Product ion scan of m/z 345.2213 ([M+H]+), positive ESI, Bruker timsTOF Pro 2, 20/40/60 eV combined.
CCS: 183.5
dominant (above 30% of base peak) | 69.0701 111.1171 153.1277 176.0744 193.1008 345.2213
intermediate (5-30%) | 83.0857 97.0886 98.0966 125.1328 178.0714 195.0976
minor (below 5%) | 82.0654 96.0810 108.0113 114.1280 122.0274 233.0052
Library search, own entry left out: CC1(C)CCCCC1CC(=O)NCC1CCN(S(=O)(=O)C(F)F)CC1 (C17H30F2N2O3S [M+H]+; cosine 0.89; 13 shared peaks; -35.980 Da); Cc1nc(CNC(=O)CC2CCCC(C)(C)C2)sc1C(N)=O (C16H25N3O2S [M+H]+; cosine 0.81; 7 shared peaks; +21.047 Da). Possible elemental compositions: C17H32N2O3S (+1.9 ppm), C15H29FN6S (-5.3 ppm), C17H32F4S (-6.0 ppm); 26 CHNOPSFCl formulas within 10 ppm. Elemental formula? C17H32N2O3S. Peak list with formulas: 193.1008 C7H17N2O2S+; 176.0744 C7H14NO2S+; 153.1277 C10H17O+; 125.1328 C9H17+; 111.1171 C8H15+; 98.0966 C6H12N+; 83.0857 C6H11+; 69.0701 C5H9+. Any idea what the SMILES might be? C1CN(S(C)(=O)=O)CCC1CNC(=O)CC1CCCCC1(C)C.
